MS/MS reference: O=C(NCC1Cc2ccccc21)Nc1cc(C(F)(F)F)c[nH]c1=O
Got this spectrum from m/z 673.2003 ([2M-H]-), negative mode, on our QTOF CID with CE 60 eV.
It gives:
# big peaks (over 30%)
177.0277 203.0077
# mid-size peaks (5 to 30%)
157.0200
Collision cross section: 241.6
